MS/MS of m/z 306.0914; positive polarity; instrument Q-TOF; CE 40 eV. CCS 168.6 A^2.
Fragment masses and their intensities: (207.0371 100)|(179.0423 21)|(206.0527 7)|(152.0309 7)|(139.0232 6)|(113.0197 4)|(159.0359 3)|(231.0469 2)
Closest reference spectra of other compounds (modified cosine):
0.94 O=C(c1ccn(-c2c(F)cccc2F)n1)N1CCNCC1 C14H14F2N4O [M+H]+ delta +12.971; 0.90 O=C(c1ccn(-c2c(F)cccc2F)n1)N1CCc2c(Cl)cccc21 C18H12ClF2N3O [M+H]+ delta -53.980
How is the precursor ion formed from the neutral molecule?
[M+H]+
Computed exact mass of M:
305.0837
Identify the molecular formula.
C12H9F2N7O
Write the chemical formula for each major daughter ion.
207.0371 C10H5F2N2O+, 206.0527 C10H6F2N3+, 179.0423 C9H5F2N2+, 113.0197 C6H3F2+
Q: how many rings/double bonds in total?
11
Give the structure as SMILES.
O=C(NCc1nnn[nH]1)c1ccn(-c2c(F)cccc2F)n1
